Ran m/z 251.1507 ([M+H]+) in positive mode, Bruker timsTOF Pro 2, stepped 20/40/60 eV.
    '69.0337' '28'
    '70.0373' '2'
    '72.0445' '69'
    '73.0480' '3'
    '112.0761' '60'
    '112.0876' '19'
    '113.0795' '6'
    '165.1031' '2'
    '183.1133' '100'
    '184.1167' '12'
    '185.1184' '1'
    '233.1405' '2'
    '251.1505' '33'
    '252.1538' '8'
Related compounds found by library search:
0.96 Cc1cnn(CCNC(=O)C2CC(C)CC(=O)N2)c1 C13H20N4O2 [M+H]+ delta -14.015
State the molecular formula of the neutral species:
C12H18N4O2
Assigned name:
(2S,4S)-4-methyl-6-oxo-N-[2-(1H-pyrazol-1-yl)ethyl]piperidine-2-carboxamide
Can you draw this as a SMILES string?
CC1CC(=O)NC(C(=O)NCCn2cccn2)C1
